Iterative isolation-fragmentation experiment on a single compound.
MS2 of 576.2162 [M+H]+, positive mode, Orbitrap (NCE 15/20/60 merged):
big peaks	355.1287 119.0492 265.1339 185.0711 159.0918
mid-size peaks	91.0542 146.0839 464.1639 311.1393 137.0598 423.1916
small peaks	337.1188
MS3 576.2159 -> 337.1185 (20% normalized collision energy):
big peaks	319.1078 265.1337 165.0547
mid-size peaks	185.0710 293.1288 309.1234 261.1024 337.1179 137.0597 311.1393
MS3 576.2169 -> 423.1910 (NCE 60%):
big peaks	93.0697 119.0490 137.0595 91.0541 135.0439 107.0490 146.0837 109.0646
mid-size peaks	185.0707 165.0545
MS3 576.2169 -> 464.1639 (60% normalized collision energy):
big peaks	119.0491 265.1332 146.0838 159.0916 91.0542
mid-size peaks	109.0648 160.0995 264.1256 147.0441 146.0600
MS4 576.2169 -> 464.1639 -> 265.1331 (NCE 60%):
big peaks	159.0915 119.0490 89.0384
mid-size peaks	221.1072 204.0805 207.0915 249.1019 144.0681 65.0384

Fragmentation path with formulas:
C31H34N3O6S+ -(C12H17NO2S)-> C19H17N2O4+
C31H34N3O6S+ -(C6H8O2)-> C25H26N3O4S+ -(C8H9NO3S)-> C17H17N2O+
1. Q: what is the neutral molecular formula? C31H33N3O6S
2. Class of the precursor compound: Benzenoids > Benzene and substituted derivatives > Benzenesulfonamides
3. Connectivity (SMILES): COc1cc(C(=O)NS(=O)(=O)c2ccccc2C)ccc1Cc1cn(C)c2ccc(NC(=O)OC3CCCC3)cc12
4. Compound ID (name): zafirlukast
